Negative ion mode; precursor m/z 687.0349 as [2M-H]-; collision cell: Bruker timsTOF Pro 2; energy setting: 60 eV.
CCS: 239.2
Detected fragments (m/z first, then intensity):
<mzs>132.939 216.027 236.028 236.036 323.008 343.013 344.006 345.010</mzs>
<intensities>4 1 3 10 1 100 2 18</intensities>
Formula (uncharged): C11H12ClF3N2O3S.
